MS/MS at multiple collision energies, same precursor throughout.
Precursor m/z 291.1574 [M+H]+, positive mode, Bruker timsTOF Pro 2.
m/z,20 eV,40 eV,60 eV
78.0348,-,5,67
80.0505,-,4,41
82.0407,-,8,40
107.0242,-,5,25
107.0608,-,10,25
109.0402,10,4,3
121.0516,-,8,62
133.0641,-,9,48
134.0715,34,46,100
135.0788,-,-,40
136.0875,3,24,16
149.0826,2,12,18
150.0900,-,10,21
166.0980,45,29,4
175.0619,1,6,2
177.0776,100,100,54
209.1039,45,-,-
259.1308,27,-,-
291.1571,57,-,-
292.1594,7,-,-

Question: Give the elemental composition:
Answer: C13H18N6O2
Question: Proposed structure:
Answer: COCc1nc2n(n1)CCCC2Nc1nc(C2CC2)no1
